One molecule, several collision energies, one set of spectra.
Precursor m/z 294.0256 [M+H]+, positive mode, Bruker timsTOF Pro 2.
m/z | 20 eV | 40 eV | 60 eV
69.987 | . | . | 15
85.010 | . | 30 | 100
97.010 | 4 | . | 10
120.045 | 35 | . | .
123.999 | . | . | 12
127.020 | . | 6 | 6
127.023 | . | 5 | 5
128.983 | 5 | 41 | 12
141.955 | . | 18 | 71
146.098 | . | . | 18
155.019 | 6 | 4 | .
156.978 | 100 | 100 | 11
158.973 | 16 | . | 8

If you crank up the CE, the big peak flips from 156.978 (C6H5OS2+) to 85.010 (C4H5S+).
1. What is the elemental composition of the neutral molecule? C13H11NO3S2
2. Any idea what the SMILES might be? CSc1ccsc1C(=O)Nc1ccc(C(=O)O)cc1
3. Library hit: 4-[3-(methylsulfanyl)thiophene-2-amido]benzoic acid
